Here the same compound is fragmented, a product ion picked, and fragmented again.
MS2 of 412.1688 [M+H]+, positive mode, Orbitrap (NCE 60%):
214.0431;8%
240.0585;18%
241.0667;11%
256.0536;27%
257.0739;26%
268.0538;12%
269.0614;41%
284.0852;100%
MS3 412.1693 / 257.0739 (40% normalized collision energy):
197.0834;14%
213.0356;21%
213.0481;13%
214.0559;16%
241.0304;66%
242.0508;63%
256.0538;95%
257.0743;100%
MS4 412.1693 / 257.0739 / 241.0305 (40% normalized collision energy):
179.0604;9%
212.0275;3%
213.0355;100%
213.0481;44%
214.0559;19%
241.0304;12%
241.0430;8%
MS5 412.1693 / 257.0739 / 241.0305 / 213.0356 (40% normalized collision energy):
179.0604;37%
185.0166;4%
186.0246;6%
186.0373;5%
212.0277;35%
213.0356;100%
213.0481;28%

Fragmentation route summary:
C22H26N3O3S+, minus C8H13NO2 gives C14H13N2OS+
What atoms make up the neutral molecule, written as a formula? C22H25N3O3S. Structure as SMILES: COc1ccc(-c2csc3ncnc(N4CCOCC5(CCOCC5)C4)c23)cc1.
